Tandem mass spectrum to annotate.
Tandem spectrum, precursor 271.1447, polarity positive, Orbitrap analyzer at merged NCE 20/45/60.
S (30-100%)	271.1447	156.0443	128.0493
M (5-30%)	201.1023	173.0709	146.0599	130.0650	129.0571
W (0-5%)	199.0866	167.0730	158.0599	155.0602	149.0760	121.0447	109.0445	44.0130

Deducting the [M+H]+ adduct from the precursor gives 271.1447 - 1.0073 = 270.1374 Da.
Within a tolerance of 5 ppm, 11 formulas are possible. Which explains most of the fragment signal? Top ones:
C9H18N8S -0.3 ppm, 10%
C8H20ClFN6O +1.1 ppm, 56%
C7H20FN6O2P +1.8 ppm, 95%
C16H18N2O2 +2.2 ppm, 98%
Chosen: C16H18N2O2. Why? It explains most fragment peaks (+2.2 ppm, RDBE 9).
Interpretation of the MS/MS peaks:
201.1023 C12H13N2O+, loss of C4H6O
156.0443 C10H6NO+, loss of C6H13NO
130.0650 C9H8N+, loss of C7H11NO2
129.0571 C9H7N+, loss of C7H12NO2
128.0493 C9H6N+, loss of C7H13NO2
Record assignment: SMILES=C1CC(N(CC)C(=O)c2ccc3cccnc3c2)CO1; formula=C16H18N2O2
